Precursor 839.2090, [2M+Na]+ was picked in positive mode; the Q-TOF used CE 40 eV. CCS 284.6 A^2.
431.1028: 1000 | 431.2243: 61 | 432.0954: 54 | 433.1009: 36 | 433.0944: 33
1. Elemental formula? C19H22Cl2N4O2
